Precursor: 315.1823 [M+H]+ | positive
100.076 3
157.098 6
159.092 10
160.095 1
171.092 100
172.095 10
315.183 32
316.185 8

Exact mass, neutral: 314.1743
Possible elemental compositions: C17H22N4O2 (+2.4 ppm), C13H27FO7 (+3.0 ppm), C10H19FN10O (+7.3 ppm), C14H28F2O3S (+7.3 ppm); 28 CHNOPSFCl formulas within 10 ppm
Based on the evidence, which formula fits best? C17H22N4O2
PRECURSOR_FORMULA: C17H23N4O2+
Major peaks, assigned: 171.092 C11H11N2+, 159.092 C10H11N2+, 157.098 C7H13N2O2+, 100.076 C5H10NO+
Total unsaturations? 9
What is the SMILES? CN1CCOC(C(=O)NCc2cn(C)nc2-c2ccccc2)C1
Instrument: Bruker timsTOF Pro 2
Energy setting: 20 eV
Collision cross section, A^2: 174.8
